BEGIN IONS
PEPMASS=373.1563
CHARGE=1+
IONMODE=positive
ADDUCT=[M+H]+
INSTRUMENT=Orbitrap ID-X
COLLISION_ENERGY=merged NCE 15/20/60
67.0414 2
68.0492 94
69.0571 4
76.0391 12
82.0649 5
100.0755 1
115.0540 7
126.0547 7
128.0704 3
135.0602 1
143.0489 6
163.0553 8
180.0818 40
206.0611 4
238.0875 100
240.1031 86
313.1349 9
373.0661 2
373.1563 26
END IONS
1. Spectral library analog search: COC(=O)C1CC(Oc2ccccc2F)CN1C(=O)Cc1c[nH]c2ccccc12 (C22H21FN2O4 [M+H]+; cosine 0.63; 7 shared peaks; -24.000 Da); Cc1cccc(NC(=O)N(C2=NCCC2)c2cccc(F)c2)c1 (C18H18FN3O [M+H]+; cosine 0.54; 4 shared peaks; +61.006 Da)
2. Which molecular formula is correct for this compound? C20H21FN2O4
3. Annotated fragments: 240.1031 C12H15FNO3+; 238.0875 C12H13FNO3+; 68.0492 C4H6N+
4. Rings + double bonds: 11
5. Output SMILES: c1(C)cccc(NC(=O)N2CC(Oc3ccccc3F)CC2C(=O)OC)c1
